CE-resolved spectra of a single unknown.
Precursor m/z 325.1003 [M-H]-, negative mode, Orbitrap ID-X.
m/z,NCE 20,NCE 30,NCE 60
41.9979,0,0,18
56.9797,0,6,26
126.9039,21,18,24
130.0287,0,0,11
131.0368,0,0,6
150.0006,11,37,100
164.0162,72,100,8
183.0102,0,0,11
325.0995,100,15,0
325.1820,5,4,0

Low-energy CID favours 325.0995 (C18H17N2O2S-), whereas high-energy CID favours 150.0006 (C7H4NOS-).
fragments: 164.0162 C8H6NOS-; 150.0006 C7H4NOS-; 130.0287 C8H4NO-; 41.9979 CNO-
formula: C18H18N2O2S
smiles: CC(C)c1cccc(NC(=O)Cn2ccc3sccc3c2=O)c1
name: 2-{4-OXO-4H,5H-THIENO[3,2-C]PYRIDIN-5-YL}-N-[3-(PROPAN-2-YL)PHENYL]ACETAMIDE
